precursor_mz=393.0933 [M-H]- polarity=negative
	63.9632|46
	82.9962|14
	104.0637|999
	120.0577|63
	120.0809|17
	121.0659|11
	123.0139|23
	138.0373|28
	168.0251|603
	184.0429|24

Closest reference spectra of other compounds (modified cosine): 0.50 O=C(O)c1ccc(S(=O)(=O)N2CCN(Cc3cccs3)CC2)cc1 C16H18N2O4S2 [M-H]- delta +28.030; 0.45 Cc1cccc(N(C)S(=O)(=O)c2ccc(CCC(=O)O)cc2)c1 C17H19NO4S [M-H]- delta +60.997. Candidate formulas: C21H24ClFS2 (+3.5 ppm), C14H23F4O4PS (+3.8 ppm), C18H22N2O4S2 (-3.9 ppm); 187 CHNOPSFCl formulas within 10 ppm. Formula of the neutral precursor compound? C18H22N2O4S2. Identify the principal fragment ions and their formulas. 168.0251 C8H8O2S-, 104.0637 C8H8-, 63.9632 O2S-. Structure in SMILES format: Cc1ccc(S(=O)(=O)N2CCN(Cc3csc(C(=O)O)c3)CC2)cc1C. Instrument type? Bruker timsTOF Pro 2. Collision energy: 60 eV. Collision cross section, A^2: 182.4.
